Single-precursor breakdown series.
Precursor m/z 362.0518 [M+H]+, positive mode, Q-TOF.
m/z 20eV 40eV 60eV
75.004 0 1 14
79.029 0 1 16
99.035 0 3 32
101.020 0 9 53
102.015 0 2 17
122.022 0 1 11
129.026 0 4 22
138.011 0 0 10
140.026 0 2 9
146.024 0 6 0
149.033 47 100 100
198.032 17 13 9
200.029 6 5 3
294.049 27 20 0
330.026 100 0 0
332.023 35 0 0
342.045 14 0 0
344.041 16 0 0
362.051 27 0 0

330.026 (C13H8ClF3N3O2+) dominates at low energy and 149.033 (C5H4F3N2+) at high energy.
fragments: 342.045 C14H11ClF2N3O3+, 330.026 C13H8ClF3N3O2+, 294.049 C13H7F3N3O2+, 198.032 C9H9ClNO2+, 149.033 C5H4F3N2+, 129.026 C5H3F2N2+, 102.015 C4H2F2N+, 99.035 C4H4FN2+
formula: C14H11ClF3N3O3
smiles: C(C(=O)Nc1cc(C(=O)OC)ccc1Cl)n1ccc(C(F)(F)F)n1
